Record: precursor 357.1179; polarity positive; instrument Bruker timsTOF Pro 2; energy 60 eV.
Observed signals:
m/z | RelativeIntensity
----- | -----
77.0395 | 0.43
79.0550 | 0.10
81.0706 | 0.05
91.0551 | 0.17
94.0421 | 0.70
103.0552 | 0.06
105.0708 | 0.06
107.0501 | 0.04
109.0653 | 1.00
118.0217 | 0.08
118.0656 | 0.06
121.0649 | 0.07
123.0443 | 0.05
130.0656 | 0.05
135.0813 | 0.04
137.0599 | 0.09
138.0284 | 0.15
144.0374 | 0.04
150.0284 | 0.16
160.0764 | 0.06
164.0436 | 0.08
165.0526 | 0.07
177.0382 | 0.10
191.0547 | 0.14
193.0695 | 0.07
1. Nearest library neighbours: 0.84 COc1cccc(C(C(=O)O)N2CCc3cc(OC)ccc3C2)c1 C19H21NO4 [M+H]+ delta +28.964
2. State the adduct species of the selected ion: [M+H]+
3. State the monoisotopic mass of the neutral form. 356.1096
4. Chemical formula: C15H15F3N4O3
5. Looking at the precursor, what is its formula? C15H16F3N4O3+
6. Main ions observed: 191.0547 C6H6F3N4+, 177.0382 C5H4F3N4+, 150.0284 C4H3F3N3+, 138.0284 C3H3F3N3+, 109.0653 C7H9O+
7. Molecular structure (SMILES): COc1cccc(C(C(=O)O)N2CCn3c(nnc3C(F)(F)F)C2)c1
